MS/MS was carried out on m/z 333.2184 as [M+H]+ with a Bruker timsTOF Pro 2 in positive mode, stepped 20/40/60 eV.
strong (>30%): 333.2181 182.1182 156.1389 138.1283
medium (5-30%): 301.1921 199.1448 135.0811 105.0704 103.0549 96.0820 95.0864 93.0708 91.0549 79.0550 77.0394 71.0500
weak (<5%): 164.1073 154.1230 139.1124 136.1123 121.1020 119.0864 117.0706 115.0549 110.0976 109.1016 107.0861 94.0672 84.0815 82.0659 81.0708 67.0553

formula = C19H28N2O3
smiles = COCC(NC(=O)N1CCC(C2CCCO2)CC1)c1ccccc1
name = N-(2-methoxy-1-phenylethyl)-4-(oxolan-2-yl)piperidine-1-carboxamide
